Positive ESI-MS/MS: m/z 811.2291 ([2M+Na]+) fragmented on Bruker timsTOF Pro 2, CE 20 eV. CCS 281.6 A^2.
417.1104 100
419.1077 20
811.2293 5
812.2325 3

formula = C21H19ClN4O2
precursor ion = C42H38Cl2N8NaO4+
